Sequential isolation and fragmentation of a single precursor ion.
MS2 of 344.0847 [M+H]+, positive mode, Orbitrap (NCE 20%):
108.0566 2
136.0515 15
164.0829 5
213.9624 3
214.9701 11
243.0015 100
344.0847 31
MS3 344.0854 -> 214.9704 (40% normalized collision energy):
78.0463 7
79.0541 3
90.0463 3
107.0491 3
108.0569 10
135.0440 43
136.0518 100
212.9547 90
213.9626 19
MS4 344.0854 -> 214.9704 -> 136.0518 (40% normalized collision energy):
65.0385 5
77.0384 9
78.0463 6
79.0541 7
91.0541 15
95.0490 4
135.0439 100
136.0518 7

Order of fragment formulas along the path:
C15H23BrNO3+ -(C7H15NO)-> C8H8BrO2+
{"formula": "C15H22BrNO3", "smiles": "CCOc1c(CNCC2CCCO2)cc(Br)cc1OC"}
